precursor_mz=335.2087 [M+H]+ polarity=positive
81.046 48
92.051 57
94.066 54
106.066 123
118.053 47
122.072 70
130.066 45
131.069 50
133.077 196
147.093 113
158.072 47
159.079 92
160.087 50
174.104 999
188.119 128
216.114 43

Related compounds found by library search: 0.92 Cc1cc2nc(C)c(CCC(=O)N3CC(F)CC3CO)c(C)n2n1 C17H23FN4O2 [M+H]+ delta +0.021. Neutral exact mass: 334.2005. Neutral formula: C17H26N4O3. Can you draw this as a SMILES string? COC(OC)C(C)NC(=O)CCc1c(C)nc2cc(C)nn2c1C. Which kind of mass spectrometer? Bruker timsTOF Pro 2. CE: 60 eV. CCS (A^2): 177.9.
